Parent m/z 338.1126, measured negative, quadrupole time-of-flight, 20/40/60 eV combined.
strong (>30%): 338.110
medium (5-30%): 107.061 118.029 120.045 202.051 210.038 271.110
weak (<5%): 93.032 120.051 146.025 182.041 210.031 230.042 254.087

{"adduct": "[M-H]-", "neutral_mass": "339.1195", "precursor_ion": "C16H15F3N3O2-", "fragments": "210.038 C10H6F2NO2-, 120.045 C7H6NO-, 118.029 C7H4NO-, 107.061 C6H7N2-", "formula": "C16H16F3N3O2", "rdbe": "9", "groups": "amide, benzene ring, pyrimidine, trifluoromethyl", "smiles": "Cc1ncc(C(=O)NCc2ccc(OCC(F)(F)F)cc2)c(C)n1"}
